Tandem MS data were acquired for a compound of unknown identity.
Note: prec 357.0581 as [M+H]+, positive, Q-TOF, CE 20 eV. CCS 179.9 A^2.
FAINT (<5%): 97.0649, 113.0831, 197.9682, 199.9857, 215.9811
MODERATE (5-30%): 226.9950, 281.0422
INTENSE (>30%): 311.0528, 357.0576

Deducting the [M+H]+ adduct from the precursor gives 357.0581 - 1.0073 = 356.0508 Da.
Elemental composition C14H16N2O5S2 (+2.1 ppm, RDBE 8), picked from 152 formulas within 10 ppm.
Explaining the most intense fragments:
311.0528 C13H15N2O3S2+, loss of formic acid (or H2O + CO) (CH2O2)
281.0422 C12H13N2O2S2+, loss of C2H4O3
226.9950 C8H7N2O2S2+, loss of C6H10O3
197.9682 C7H4NO2S2+, loss of C7H13NO3
97.0649 C6H9O+, loss of C8H8N2O4S2
Fragmentation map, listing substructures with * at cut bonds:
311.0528 *C1(CNS(=O)(=O)c2cnc3ccsc3c2)CCOCC1
226.9950 *CNS(=O)(=O)c1cnc2ccsc2c1
197.9682 *S(=O)(=O)c1cnc2ccsc2c1
97.0649 *CC1(*)CCOCC1
Identity: 4-({thieno[3,2-b]pyridine-6-sulfonamido}methyl)oxane-4-carboxylic acid, C14H16N2O5S2, structure O=C(O)C1(CNS(=O)(=O)c2cnc3ccsc3c2)CCOCC1.
